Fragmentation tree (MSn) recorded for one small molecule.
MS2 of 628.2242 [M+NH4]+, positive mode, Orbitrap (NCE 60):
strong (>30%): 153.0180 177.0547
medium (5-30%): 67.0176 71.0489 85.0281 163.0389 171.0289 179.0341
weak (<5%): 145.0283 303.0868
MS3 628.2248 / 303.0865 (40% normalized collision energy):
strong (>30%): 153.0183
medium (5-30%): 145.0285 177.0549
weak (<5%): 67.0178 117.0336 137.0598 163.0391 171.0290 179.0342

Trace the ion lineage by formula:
C28H38NO15+, minus C12H23NO9 gives C16H15O6+
- Which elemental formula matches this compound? C28H34O15
- Proposed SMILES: COc1ccc(C2CC(=O)c3c(O)cc(OC4OC(CO)C(O)C(O)C4OC4OC(C)C(O)C(O)C4O)cc3O2)cc1O
- Proposed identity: Neohesperidin
